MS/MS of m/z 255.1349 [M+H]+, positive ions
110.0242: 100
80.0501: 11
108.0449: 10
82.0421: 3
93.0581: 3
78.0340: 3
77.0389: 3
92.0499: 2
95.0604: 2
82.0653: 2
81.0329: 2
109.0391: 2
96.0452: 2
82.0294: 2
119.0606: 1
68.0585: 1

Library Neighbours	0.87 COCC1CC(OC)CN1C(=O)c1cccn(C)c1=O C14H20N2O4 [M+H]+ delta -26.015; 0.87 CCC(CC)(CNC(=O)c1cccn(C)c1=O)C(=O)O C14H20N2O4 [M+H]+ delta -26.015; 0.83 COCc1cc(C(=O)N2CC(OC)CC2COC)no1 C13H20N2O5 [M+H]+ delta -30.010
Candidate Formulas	C15H17F3 (-2.4 ppm), C12H18N2O4 (+3.8 ppm), C7H19ClN6O2 (+7.2 ppm); 15 CHNOPSFCl formulas within 10 ppm
Formula	C12H18N2O4
Groups	amide; methoxy; pyrrolidine
Smiles	o1nc(C(=O)N2CC(OC)CC2COC)cc1C
Name	3-[(2S,4R)-4-methoxy-2-(methoxymethyl)pyrrolidine-1-carbonyl]-5-methyl-1,2-oxazole
Instrument	Bruker timsTOF Pro 2
Collision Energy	60 eV
